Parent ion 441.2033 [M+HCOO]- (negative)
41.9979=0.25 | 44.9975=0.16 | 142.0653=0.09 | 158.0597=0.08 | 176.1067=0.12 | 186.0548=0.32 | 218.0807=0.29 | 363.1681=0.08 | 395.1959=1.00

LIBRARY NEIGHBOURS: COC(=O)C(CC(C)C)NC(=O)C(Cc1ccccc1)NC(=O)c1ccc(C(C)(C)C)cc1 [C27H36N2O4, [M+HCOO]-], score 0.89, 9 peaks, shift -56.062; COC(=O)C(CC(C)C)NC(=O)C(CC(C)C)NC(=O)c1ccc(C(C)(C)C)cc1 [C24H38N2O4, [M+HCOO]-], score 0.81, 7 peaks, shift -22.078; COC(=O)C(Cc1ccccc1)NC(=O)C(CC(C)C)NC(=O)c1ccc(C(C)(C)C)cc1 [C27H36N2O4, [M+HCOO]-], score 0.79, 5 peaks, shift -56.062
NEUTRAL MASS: 396.2049
CANDIDATE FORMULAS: C23H28N2O4 (+0.5 ppm), C19H35F2O2PS (-3.1 ppm), C24H29FN2S (+3.9 ppm); 37 CHNOPSFCl formulas within 5 ppm
FORMULA: C23H28N2O4
FRAGMENTS: 395.1959 C23H27N2O4-; 44.9975 CHO2-; 41.9979 CNO-
SMILES: CC(C)(C)c1ccc(C(=O)NC(Cc2ccccc2)C(=O)NCC(=O)OC)cc1
INSTRUMENT: Orbitrap ID-X, MSn scans merged into one pseudo-MS2
COLLISION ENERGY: merged NCE 15/20/40/60
